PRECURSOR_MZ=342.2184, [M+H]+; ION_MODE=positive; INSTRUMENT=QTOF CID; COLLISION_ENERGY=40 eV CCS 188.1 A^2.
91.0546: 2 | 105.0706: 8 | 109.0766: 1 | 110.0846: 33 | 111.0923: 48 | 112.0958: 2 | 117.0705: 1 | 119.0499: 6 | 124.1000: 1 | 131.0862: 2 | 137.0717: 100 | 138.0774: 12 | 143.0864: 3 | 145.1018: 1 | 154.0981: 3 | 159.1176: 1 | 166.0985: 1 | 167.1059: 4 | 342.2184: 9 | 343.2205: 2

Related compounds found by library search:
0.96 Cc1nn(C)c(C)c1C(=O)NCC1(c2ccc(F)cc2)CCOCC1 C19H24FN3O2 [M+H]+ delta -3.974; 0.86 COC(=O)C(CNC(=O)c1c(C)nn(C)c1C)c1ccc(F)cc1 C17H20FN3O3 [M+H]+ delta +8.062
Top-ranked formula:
C20H27N3O2
Assign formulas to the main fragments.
154.0981 C7H12N3O+, 137.0717 C7H9N2O+, 111.0923 C6H11N2+, 110.0846 C6H10N2+, 105.0706 C8H9+
Anyone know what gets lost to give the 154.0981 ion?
C13H16O
Rings/DBs:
9
Structure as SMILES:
Cc1nn(C)c(C)c1C(=O)NCC1(c2ccccc2C)CCOCC1
